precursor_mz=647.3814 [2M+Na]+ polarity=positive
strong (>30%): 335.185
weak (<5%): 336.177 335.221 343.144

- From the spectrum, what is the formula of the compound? C18H24N4O
- Can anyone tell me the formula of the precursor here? C36H48N8NaO2+
- Instrument: Bruker timsTOF Pro 2
- Energy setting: 60 eV
- Collision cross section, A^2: 257.3
